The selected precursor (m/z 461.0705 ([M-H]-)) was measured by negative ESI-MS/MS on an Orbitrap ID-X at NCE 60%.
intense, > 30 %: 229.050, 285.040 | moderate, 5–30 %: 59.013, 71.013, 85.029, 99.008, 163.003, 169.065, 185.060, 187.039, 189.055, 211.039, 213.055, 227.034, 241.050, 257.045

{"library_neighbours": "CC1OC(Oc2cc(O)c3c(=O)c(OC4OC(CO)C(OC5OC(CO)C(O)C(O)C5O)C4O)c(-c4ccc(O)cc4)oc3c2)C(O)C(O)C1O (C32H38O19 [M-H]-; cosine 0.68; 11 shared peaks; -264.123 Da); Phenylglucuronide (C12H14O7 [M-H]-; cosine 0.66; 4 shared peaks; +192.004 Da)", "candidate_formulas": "C22H19FO8S (-1.5 ppm), C12H14F4N6O9 (+4.2 ppm), C21H18O12 (-4.4 ppm); 212 CHNOPSFCl formulas within 5 ppm", "formula": "C21H18O12", "fragments": "285.040 C15H9O6-; 257.045 C14H9O5-; 85.029 C4H5O2-; 71.013 C3H3O2-; 59.013 C2H3O2-", "smiles": "O=C(O)C1OC(Oc2c(-c3ccc(O)cc3)oc3cc(O)cc(O)c3c2=O)C(O)C(O)C1O", "name": "Kaempferol 3-O-glucuronide", "reported_from": "Centella asiatica, Phaseolus vulgaris, Foeniculum vulgare, Centella erecta and others"}
